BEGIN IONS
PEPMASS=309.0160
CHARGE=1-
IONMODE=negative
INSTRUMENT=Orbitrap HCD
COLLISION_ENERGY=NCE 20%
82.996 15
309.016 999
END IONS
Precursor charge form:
[M-H]-
Formula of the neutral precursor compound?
C16H10N2OS2
Structure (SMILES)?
O=C(Nc1nc2c(ccc3ccccc32)s1)c1cccs1
